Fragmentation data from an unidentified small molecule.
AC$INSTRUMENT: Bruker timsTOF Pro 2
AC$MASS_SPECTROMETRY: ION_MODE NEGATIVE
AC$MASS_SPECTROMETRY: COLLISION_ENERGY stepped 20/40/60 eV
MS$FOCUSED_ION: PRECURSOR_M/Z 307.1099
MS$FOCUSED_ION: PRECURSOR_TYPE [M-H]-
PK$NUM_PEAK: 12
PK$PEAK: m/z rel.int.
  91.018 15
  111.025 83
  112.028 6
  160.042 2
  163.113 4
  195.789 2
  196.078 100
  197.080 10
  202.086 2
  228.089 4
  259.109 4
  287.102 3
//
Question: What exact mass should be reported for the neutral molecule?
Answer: 308.1172
Question: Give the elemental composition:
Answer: C15H17FN2O4
Question: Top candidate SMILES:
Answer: CCCN(C(=O)c1c(O)cccc1F)C1CC(=O)N(C)C1=O
